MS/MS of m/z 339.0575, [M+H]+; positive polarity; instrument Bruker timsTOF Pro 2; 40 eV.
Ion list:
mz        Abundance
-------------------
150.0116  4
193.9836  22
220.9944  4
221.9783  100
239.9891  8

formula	C15H15ClN2O3S
smiles	CCC(C)(NC(=O)c1csc(-c2ccccc2Cl)n1)C(=O)O
